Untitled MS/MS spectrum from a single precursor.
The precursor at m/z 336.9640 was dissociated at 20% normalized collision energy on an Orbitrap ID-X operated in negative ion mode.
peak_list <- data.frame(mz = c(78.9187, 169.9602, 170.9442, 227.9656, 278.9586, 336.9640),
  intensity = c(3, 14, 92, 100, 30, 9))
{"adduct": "[M-H]-", "formula": "C13H11BrN2O2S", "smiles": "O=C(COc1cccc(Br)c1)NN=Cc1cccs1", "name": "2-(3-bromophenoxy)-N'-(2-thienylmethylene)acetohydrazide"}
